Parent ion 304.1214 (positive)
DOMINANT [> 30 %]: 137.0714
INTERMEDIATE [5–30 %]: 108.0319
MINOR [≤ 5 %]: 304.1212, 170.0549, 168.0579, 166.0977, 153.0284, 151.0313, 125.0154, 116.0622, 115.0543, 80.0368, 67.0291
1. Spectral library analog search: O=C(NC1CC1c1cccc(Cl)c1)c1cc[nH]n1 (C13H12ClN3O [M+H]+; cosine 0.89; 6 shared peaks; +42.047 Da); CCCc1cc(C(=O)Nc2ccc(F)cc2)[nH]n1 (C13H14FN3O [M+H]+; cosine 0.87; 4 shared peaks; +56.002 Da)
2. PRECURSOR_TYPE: [M+H]+
3. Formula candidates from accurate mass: C16H18ClN3O (+0.9 ppm), C15H18N3O2P (+1.5 ppm), C9H12F3N9 (-8.8 ppm), C11H15F6N3 (-9.5 ppm); 38 CHNOPSFCl formulas within 10 ppm
4. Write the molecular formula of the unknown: C16H18ClN3O
5. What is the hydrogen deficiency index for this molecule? 9
6. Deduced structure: CCCc1cc(C(=O)NC2CC2c2ccc(Cl)cc2)[nH]n1
7. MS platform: Bruker timsTOF Pro 2
8. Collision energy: 20/40/60 eV combined
9. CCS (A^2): 180.6
